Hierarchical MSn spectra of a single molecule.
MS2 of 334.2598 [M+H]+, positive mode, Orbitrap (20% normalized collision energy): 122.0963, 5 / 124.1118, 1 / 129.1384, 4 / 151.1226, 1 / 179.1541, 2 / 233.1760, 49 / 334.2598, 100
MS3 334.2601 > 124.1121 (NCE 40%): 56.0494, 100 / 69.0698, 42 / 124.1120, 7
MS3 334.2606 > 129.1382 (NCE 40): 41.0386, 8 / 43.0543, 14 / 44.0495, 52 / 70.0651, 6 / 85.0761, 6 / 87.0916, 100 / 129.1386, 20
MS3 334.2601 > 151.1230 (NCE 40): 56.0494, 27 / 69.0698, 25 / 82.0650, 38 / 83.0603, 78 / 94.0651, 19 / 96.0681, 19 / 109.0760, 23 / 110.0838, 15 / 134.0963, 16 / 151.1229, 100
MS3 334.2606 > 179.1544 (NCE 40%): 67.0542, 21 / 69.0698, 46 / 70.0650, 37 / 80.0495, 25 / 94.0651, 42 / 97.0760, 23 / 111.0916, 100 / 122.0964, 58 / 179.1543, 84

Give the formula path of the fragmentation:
C18H32N5O+ -(C10H18N4O)-> C8H14N+
C18H32N5O+ -(C11H15N3O)-> C7H17N2+
C18H32N5O+ -(C9H17N3O)-> C9H15N2+
C18H32N5O+ -(C7H13N3O)-> C11H19N2+
{"formula": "C18H31N5O", "smiles": "c1(CN2CCC(NC3CCOCC3)CC2)cn(C2CCCC2)nn1", "name": "1-[(1-cyclopentyl-1H-1,2,3-triazol-4-yl)methyl]-N-(oxan-4-yl)piperidin-4-amine"}
